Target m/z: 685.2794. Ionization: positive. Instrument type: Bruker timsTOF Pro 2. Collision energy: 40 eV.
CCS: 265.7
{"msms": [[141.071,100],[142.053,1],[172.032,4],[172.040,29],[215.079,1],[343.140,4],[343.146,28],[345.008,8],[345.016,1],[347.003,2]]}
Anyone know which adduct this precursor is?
[2M+H]+
What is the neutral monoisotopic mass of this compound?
342.1368
Elemental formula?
C22H18N2O2
Precursor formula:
C44H37N4O4+
Can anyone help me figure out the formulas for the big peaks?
172.040 C10H6NO2+; 141.071 C11H9+
Molecule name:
N-methyl-N-[(naphthalen-1-yl)methyl]-4-(1,3-oxazol-5-yl)benzamide
Assigned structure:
c1(-c2ccc(C(=O)N(C)Cc3cccc4ccccc34)cc2)cnco1
